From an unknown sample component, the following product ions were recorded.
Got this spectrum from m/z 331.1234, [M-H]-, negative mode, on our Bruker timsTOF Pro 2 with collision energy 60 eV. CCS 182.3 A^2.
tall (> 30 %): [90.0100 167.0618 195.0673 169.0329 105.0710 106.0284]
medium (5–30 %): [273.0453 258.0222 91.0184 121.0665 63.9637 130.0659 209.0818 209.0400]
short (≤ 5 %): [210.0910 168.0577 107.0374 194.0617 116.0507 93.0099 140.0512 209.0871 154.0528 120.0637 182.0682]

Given [M-H]-, one obtains M = 331.1234 + 1.0073 = 332.1307 Da.
Entry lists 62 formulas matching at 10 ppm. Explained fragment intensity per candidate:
C16H20N4O2S -0.1 ppm, 100%
C14H14F2N8 -0.8 ppm, 94%
C15H24O6S +4.0 ppm, 81%
C9H17FN10OS +4.6 ppm, 95%
C21H17FN2O -5.5 ppm, 92%
Flag: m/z 63.9637 has no C9H17FN10OS-derived formula; C16H20N4O2S gives O2S-.
In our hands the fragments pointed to C16H20N4O2S: -0.1 ppm, RDBE 9.
Which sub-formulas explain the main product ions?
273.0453 C12H9N4O2S-, loss of C4H10
258.0222 C11H6N4O2S-, loss of C5H13
169.0329 C8H9O2S-, loss of C8H10N4
105.0710 C8H9-, loss of C8H10N4O2S
90.0100 C4N3-, loss of C12H19NO2S
63.9637 O2S-, loss of C16H19N4
Substructures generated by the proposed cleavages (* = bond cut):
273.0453 *n1cc(C#N)c(NS(=O)(=O)c2ccc(CC)cc2)n1
258.0222 *Cc1ccc(S(=O)(=O)Nc2nn(*)cc2C#N)cc1
169.0329 *S(=O)(=O)c1ccc(CC)cc1
105.0710 *c1ccc(CC)cc1
Annotation: CCc1ccc(S(=O)(=O)Nc2nn(C(C)(C)C)cc2C#N)cc1, C16H20N4O2S
